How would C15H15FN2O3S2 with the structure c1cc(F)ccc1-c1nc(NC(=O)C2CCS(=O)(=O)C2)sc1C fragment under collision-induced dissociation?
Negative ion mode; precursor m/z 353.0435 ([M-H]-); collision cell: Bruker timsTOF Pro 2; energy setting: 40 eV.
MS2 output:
90.986: 60
123.057: 100
180.029: 47
187.019: 98
207.040: 76
261.051: 57
287.067: 58
289.083: 59
